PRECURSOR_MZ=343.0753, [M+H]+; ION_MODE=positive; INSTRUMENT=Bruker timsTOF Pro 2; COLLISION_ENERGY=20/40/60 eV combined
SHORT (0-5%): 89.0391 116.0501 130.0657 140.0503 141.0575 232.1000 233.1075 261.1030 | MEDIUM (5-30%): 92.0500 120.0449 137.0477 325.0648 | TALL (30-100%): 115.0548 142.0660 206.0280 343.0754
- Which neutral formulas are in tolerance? C11H13F3N2O7 (+1.6 ppm), C17H14N2O4S (+1.7 ppm), C19H15ClO4 (+6.2 ppm), C23H9F3 (+7.0 ppm); 107 CHNOPSFCl formulas within 10 ppm
- Assigned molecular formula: C17H14N2O4S
- What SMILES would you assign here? c1nc2c(S(=O)(=O)Nc3cccc(C(=O)O)c3)cccc2cc1C
